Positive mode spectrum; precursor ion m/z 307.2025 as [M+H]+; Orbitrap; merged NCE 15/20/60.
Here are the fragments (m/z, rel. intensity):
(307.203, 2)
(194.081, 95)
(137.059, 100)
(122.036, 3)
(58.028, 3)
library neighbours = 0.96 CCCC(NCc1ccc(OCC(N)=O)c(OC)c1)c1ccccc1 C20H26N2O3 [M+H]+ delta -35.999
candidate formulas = C14H27FN2O4 (-0.9 ppm), C15H31O4P (-2.5 ppm), C17H26N2O3 (+2.9 ppm), C15H28F2N2S (+3.6 ppm); 6 CHNOPSFCl formulas within 5 ppm
formula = C17H26N2O3
fragments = 194.081 C10H12NO3+; 137.059 C8H9O2+; 122.036 C7H6O2+
smiles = COc1cc(CNC2CCCCCC2)ccc1OCC(N)=O
